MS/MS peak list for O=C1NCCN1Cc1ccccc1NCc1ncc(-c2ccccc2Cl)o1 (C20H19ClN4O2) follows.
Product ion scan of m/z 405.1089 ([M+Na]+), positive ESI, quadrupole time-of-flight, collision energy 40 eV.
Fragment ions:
mass/charge	Relative %
107.022	100
118.067	3
120.082	2
204.115	2
213.088	50
226.096	22
405.110	41
CCS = 197.4
